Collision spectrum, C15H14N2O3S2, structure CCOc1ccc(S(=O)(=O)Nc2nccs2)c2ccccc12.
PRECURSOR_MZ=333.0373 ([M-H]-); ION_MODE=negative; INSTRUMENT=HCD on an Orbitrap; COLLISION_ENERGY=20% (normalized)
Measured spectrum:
333.0362 / 100 (C15H13N2O3S2-)
240.0352 / 7
235.0424 / 44 (C12H11O3S-)
97.9938 / 4 (C3H2N2S-)
